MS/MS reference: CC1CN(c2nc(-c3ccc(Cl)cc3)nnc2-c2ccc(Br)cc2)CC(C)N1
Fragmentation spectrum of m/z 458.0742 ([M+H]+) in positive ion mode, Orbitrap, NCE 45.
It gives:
70.0647	43 C4H8N+
84.0802	35 C5H10N+
98.0959	35 C6H12N+
113.1067	64 C6H13N2+
181.9593	33
221.9655	63
234.9860	31
264.0123	39
293.0586	48 C16H10ClN4+
345.9732	54 C15H10BrClN3+
360.9837	28 C15H11BrClN4+
401.0157	100 C18H15BrClN4+
